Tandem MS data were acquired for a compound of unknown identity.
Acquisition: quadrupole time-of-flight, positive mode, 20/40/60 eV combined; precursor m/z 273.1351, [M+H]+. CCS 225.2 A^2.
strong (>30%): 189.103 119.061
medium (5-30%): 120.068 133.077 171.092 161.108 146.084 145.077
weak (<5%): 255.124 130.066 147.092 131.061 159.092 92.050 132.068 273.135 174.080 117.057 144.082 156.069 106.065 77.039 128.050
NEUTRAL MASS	272.1273
PRECURSOR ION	C14H17N4O2+
FORMULA	C14H16N4O2
RDBE	9
SMILES	c1ccc(NCc2nc(C)no2)c(N2CCCC2=O)c1
